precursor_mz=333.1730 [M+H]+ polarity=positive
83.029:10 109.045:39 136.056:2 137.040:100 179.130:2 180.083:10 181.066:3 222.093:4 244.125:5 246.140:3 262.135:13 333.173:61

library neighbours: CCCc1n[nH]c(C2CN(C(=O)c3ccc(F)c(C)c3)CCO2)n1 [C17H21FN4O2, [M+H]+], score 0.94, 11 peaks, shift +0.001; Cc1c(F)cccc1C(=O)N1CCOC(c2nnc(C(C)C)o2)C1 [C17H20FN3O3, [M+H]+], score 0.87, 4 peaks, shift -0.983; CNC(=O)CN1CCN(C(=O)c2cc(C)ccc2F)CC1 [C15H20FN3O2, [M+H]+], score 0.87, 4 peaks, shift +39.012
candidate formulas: C17H21FN4O2 (+2.6 ppm), C17H24N4OS (-4.1 ppm), C20H20N4O (+6.1 ppm); 41 CHNOPSFCl formulas within 10 ppm
formula: C17H21FN4O2
fragments: 222.093 C12H13FNO2+, 180.083 C10H11FNO+, 137.040 C8H6FO+, 109.045 C7H6F+
smiles: C1(c2nc(CCC)n[nH]2)CN(C(=O)c2cc(C)ccc2F)CCO1
instrument: Bruker timsTOF Pro 2
collision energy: 20/40/60 eV combined
ccs: 176.7
